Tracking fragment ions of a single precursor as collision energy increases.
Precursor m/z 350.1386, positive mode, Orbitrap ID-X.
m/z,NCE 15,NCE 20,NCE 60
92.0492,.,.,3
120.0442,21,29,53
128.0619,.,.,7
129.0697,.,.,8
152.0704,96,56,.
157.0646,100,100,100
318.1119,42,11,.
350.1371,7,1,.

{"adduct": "[M+H]+", "fragments": "318.1119 C20H16NO3+, 157.0646 C11H9O+, 152.0704 C8H10NO2+, 120.0442 C7H6NO+", "formula": "C21H19NO4", "smiles": "COC(=O)c1ccccc1NC(=O)CCc1ccc(-c2ccccc2)o1"}
